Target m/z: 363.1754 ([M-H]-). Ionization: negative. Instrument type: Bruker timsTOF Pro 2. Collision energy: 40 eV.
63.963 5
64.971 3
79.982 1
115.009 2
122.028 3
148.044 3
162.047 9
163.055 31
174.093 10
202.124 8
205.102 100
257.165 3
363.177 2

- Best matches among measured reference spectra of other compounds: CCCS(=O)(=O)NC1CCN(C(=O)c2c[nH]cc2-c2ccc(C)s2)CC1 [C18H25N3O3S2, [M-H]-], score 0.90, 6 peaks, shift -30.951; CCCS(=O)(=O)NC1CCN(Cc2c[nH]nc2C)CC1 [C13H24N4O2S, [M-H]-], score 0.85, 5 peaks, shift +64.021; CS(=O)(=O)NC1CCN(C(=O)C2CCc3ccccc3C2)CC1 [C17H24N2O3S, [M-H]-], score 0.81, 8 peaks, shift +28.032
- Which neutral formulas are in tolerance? C19H28N2O3S (+1.7 ppm), C15H27F2N4O2P (-3.5 ppm), C17H27F3N2OS (+8.4 ppm), C15H29F4O3P (+10.0 ppm); 58 CHNOPSFCl formulas within 10 ppm
- Give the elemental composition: C19H28N2O3S
- Output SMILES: CCCS(=O)(=O)NC1CCN(C(=O)CC2CCc3ccccc32)CC1
